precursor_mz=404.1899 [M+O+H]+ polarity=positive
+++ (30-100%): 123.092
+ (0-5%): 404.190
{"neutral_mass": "387.1882", "formula": "C17H24F3N5O2", "precursor_ion": "C17H25F3N5O3+", "fragments": "123.092 C7H11N2+", "smiles": "C(C)c1nn(C)cc1CN1CCC(OC)(c2nc(CC(F)(F)F)no2)CC1", "instrument": "Bruker timsTOF Pro 2", "collision_energy": "20 eV", "ccs": "196.9"}
